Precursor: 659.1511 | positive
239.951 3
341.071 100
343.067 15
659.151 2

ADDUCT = [2M+Na]+
FORMULA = C13H19ClN2O3S
PRECURSOR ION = C26H38Cl2N4NaO6S2+
INSTRUMENT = Bruker timsTOF Pro 2
COLLISION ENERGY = stepped 20/40/60 eV
CCS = 240.3
